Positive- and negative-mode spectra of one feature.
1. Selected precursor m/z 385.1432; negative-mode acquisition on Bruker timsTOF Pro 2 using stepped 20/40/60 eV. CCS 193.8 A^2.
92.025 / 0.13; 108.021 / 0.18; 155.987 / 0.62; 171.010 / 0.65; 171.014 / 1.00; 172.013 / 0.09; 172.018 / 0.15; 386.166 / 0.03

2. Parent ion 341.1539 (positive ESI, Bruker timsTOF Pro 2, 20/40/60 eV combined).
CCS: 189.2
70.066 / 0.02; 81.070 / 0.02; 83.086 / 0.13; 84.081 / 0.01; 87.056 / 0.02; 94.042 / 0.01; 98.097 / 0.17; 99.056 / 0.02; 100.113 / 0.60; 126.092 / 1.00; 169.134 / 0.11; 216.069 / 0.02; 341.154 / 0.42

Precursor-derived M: 340.1450 from 385.1432 as [M+HCOO]-, 340.1466 from 341.1539 as [M+H]+.
1. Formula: C16H24N2O4S
2. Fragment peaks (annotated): from the [M+H]+ precursor, 169.134 C9H17N2O+, 126.092 C7H12NO+, 100.113 C6H14N+, 98.097 C6H12N+, 83.086 C6H11+
3. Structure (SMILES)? N1(C(=O)NCCOc2ccc(S(C)(=O)=O)cc2)CCCCC1C
